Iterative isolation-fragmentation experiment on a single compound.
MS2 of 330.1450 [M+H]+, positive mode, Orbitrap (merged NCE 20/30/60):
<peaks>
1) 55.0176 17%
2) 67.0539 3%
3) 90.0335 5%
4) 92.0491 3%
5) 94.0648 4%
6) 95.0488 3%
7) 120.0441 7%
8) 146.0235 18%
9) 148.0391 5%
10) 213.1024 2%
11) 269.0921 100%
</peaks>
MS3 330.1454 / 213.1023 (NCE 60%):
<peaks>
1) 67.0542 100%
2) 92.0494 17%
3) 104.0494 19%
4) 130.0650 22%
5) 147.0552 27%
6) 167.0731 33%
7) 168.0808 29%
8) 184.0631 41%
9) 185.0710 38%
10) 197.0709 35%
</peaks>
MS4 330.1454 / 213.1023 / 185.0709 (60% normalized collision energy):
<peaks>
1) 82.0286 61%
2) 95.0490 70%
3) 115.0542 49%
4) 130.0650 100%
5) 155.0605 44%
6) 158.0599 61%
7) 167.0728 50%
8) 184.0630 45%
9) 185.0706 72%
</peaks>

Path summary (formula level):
C17H20N3O4+, minus C4H7NO3 gives C13H13N2O+, minus C2H4 gives C11H9N2O+
FORMULA: C17H19N3O4
SMILES: CON(C)C(=O)c1ccccc1NC(=O)c1noc2c1CCCC2
NAME: N-{2-[methoxy(methyl)carbamoyl]phenyl}-4,5,6,7-tetrahydro-1,2-benzoxazole-3-carboxamide
